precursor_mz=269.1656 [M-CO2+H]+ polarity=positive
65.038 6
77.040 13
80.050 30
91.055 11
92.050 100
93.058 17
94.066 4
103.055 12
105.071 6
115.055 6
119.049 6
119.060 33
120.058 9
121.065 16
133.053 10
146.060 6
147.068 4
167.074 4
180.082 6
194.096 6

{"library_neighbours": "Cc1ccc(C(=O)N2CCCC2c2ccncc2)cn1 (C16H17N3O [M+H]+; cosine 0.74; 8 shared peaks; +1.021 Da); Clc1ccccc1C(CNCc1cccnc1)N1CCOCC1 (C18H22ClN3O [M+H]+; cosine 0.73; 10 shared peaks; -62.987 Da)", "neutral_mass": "312.1474", "candidate_formulas": "C13H23F3N2OS (-0.5 ppm), C18H20N2O3 (+2.4 ppm), C12H21N6O2P (+5.7 ppm), C13H20F4N2O2 (+6.6 ppm); 36 CHNOPSFCl formulas within 10 ppm", "formula": "C18H20N2O3", "fragments": "121.065 C8H9O+, 119.060 C7H7N2+, 103.055 C8H7+, 93.058 C6H7N+, 92.050 C6H6N+, 91.055 C7H7+, 80.050 C5H6N+, 77.040 C6H5+", "rdbe": "10", "smiles": "CCOc1ccc2c(c1)CN(C(C(=O)O)c1cccnc1)CC2", "name": "2-(7-ethoxy-1,2,3,4-tetrahydroisoquinolin-2-yl)-2-(pyridin-3-yl)acetic acid", "instrument": "Bruker timsTOF Pro 2", "collision_energy": "60 eV", "ccs": "166.6"}
